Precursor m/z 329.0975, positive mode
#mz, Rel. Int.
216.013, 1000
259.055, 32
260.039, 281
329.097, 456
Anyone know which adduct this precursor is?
[M+H]+
Q: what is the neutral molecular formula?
C14H17FN2O4S
Loss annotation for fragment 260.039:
C4H7N
Putative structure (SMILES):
c1(F)ccc(C(=O)N2CCOCC23CC3)cc1NS(C)(=O)=O
MS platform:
Bruker timsTOF Pro 2
Energy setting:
20 eV
CCS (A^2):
170.9
